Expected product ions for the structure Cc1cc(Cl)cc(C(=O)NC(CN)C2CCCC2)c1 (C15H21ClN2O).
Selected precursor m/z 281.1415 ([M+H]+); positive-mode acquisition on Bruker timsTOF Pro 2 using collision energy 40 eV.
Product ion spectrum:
mz_values: [153.011, 125.016, 95.086, 264.115, 127.032, 170.037, 152.027, 89.039]
intensity_values: [100, 43, 7, 7, 5, 5, 5, 2]
label: ["C8H6ClO+", "C7H6Cl+", "C7H11+", "C15H19ClNO+", "C7H8Cl+", "C8H9ClNO+", "C8H7ClN+", "C7H5+"]
CCS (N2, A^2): 174.3
